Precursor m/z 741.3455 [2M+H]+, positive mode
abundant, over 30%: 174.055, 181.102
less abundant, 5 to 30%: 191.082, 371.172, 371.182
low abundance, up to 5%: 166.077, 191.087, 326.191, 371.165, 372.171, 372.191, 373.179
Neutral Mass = 370.1681
Formula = C24H22N2O2
Smiles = O=C1CCc2cc(C(=O)NCC(c3ccccc3)c3ccccc3)ccc2N1
Instrument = Bruker timsTOF Pro 2
Collision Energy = 60 eV
Ccs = 272.4
